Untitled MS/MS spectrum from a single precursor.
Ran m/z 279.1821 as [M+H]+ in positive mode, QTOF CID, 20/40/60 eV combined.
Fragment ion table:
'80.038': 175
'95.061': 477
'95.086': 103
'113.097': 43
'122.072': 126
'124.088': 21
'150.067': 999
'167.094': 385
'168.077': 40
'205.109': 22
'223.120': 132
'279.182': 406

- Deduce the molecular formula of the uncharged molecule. C14H22N4O2
- Molecular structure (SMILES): CN(C)c1cnc(C(=O)NC2CCOC(C)(C)C2)cn1
